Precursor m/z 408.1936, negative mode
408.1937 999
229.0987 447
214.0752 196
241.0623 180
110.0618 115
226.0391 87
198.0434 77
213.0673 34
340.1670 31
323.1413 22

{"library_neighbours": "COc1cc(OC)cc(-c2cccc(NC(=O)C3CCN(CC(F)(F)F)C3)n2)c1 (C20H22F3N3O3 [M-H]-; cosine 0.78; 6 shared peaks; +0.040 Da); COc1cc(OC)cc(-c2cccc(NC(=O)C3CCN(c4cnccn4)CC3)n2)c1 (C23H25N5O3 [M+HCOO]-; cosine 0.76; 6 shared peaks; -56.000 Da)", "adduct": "[M-H]-", "candidate_formulas": "C23H27N3O4 (+1.8 ppm), C20H37ClFNS2 (-7.6 ppm), C19H29FN5O2P (-8.3 ppm); 89 CHNOPSFCl formulas within 10 ppm", "formula": "C23H27N3O4", "fragments": "340.1670 C19H22N3O3-, 241.0623 C13H9N2O3-, 229.0987 C13H13N2O2-, 214.0752 C12H10N2O2-, 213.0673 C12H9N2O2-, 110.0618 C6H8NO-", "rdbe": "12", "smiles": "COc1cc(OC)cc(-c2cccc(NC(=O)C3CCCN(C(=O)C4CC4)C3)n2)c1", "instrument": "Bruker timsTOF Pro 2", "collision_energy": "stepped 20/40/60 eV", "ccs": "208.3"}
